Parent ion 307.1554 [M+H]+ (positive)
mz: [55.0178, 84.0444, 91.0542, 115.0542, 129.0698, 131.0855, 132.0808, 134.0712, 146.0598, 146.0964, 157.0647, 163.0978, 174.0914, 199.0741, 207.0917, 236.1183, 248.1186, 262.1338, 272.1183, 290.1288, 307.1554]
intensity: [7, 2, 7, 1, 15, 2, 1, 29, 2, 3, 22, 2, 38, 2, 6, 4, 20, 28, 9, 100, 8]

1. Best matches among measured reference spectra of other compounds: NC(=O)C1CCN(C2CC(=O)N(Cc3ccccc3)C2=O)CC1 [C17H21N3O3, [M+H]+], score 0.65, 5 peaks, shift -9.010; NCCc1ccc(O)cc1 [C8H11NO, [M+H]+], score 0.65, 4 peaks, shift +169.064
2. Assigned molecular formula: C18H18N4O
3. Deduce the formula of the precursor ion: C18H19N4O+
4. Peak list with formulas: 290.1288 C18H16N3O+; 262.1338 C17H16N3+; 174.0914 C11H12NO+; 157.0647 C11H9O+; 134.0712 C7H8N3+
5. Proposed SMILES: Cc1cc(NC2CCC(=O)NC2c2ccccc2)ncc1C#N
6. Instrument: Orbitrap ID-X
7. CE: NCE 30
